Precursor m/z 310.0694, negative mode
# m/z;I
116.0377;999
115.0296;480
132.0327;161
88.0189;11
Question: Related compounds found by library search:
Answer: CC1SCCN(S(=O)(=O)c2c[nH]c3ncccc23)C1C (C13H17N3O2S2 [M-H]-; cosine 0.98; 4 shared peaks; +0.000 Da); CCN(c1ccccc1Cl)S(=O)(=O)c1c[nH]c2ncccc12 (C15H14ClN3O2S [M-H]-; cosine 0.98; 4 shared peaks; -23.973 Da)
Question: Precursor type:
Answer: [M-H]-
Question: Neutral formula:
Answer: C13H17N3O2S2
Question: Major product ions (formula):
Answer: 116.0377 C7H4N2-, 115.0296 C7H3N2-
Question: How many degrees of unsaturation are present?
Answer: 7
Question: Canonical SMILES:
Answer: CC1(C)CN(S(=O)(=O)c2c[nH]c3ncccc23)CCS1
Question: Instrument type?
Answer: Bruker timsTOF Pro 2
Question: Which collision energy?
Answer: 60 eV
Question: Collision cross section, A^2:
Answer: 167.8
